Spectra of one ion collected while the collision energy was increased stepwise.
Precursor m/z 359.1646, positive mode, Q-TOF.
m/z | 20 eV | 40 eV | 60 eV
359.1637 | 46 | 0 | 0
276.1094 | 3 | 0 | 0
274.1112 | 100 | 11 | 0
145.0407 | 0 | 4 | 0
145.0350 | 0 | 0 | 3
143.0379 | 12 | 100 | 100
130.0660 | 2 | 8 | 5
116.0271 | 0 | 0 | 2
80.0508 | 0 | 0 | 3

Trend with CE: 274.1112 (C15H17ClN3+) dominant early, 143.0379 (C6H8ClN2+) dominant late.
Adduct: [M+H]+
Fragments: 274.1112 C15H17ClN3+; 143.0379 C6H8ClN2+
Formula: C19H23ClN4O
Smiles: Cc1c(Cl)c(CN2Cc3ccccc3CC2C(=O)NC2CC2)nn1C
